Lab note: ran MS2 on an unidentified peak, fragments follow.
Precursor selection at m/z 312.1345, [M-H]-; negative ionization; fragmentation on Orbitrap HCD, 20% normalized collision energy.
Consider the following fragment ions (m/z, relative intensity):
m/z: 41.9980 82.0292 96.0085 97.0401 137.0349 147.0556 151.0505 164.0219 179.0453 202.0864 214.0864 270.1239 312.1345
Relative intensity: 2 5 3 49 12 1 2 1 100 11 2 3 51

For [M-H]- the neutral molecule weighs 312.1345 + 1.0073 = 313.1418.
Against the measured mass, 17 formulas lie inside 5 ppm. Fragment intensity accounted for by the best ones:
C11H20N7O2P +0.5 ppm, 47%
C15H21F2N3S -2.1 ppm, 53%
C10H16FN9O2 +2.2 ppm, 47%
C17H19N3O3 -2.8 ppm, 100%
Fragment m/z 97.0401 (C4H5N2O-) is derivable from C17H19N3O3 only; C15H21F2N3S lacks the atoms for it.
The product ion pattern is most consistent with C17H19N3O3 (mass error -2.8 ppm, RDBE 10).
My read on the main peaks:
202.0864 C12H12NO2-, loss of C5H6N2O
179.0453 C8H7N2O3-, loss of C9H11N
137.0349 C6H5N2O2-, loss of C11H13NO
97.0401 C4H5N2O-, loss of C13H13NO2
82.0292 C4H4NO-, loss of C13H14N2O2
Substructures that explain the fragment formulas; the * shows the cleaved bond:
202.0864 *Cc1ccc(N2CC(C(*)=O)CC2=O)cc1
179.0453 *C(=O)CC(*)C(=O)Nc1cc(C)on1
137.0349 *C(*)C(=O)Nc1cc(C)on1
97.0401 *Nc1cc(C)on1
ID: CCc1ccc(N2CC(C(=O)Nc3cc(C)on3)CC2=O)cc1  FORMULA: C17H19N3O3
